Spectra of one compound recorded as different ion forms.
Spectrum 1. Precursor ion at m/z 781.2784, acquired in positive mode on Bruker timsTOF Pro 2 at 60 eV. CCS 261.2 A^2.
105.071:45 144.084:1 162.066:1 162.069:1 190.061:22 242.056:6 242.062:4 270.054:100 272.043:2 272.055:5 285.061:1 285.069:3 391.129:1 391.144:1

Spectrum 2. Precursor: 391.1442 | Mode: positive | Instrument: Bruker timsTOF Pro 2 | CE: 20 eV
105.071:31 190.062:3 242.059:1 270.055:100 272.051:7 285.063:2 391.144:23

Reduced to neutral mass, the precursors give 390.1356 from 781.2784 as [2M+H]+; 390.1369 from 391.1442 as [M+H]+.
1. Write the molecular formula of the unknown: C18H22N4O4S
2. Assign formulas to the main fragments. from the [M+H]+ precursor, 190.062 C9H8N3O2+; 105.071 C8H9+
3. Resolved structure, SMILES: Cc1ccccc1CNC(=O)Cn1cnc2c(c1=O)CCN(S(C)(=O)=O)C2
4. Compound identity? 2-{7-methanesulfonyl-4-oxo-3H,4H,5H,6H,7H,8H-pyrido[3,4-d]pyrimidin-3-yl}-N-[(2-methylphenyl)methyl]acetamide
